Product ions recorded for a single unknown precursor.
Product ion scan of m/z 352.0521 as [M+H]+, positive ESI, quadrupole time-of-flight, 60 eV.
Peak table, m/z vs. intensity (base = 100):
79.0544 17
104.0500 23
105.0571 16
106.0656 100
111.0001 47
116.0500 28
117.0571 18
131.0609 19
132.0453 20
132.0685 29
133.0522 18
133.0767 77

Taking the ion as [M+H]+, the neutral mass is 352.0521 - 1.0073 = 351.0448 Da.
Formula: C15H14ClN3O3S, +1.1 ppm, RDBE 10 (one of 124 candidates at 10 ppm).
Assign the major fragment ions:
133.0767 C8H9N2+, loss of C7H6ClNO3S
132.0685 C8H8N2+, loss of C7H7ClNO3S
116.0500 C8H6N+, loss of C7H9ClN2O3S
111.0001 C6H4Cl+, loss of C9H11N3O3S
106.0656 C7H8N+, loss of C8H7ClN2O3S
Annotated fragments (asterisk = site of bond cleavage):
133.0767 *Nc1ccc2c(c1)N(*)CC2
132.0685 *Nc1ccc2c(c1)N(*)CC2
116.0500 *c1ccc2c(c1)N(*)CC2
111.0001 *c1ccccc1Cl
All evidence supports C15H14ClN3O3S with the connectivity NC(=O)N1CCc2ccc(NS(=O)(=O)c3ccccc3Cl)cc21.
